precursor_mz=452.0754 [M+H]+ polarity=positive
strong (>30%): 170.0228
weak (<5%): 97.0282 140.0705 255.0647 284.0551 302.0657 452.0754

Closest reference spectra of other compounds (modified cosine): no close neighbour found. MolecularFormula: C13H18ClN7O7S. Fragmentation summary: 302.0657 C10H13ClN5O4+, 170.0228 C5H5ClN5+, 97.0282 C5H5O2+. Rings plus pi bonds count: 8. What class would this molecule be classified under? Nucleosides, nucleotides, and analogues / Purine nucleosides. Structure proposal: CC(N)C(=O)NS(=O)(=O)OCC1OC(n2cnc3c(N)nc(Cl)nc32)C(O)C1O. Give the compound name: Ascamycin. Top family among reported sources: Streptomycetaceae. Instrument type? Orbitrap ID-X. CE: NCE 20.
